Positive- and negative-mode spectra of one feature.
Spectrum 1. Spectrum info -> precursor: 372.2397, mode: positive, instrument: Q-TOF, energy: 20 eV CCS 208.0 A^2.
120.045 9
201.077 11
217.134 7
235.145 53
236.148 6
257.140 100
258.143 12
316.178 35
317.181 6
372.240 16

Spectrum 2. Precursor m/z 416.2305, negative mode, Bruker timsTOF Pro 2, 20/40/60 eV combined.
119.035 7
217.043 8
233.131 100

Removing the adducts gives 371.2324 from 372.2397 as [M+H]+, 371.2323 from 416.2305 as [M+HCOO]-.
1. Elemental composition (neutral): C20H29N5O2
2. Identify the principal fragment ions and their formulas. from the [M+HCOO]- precursor, 233.131 C13H17N2O2-
3. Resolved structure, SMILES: C1CN(C(=O)c2ccc(NCc3cn(C(C)(C)C)nn3)cc2)CCC1CO
